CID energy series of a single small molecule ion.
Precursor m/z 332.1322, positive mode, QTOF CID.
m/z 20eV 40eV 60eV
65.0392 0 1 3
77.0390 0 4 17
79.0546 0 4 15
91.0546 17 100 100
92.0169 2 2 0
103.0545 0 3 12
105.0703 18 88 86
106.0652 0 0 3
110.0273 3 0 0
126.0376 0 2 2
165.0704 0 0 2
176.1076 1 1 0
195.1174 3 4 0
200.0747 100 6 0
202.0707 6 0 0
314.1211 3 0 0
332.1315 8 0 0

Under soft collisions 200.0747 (C9H14NO2S+) leads; under hard collisions 91.0546 (C7H7+) leads.
Adduct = [M+H]+
Formula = C18H21NO3S
Smiles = Cc1ccccc1CC(=O)NCCS(=O)(=O)Cc1ccccc1
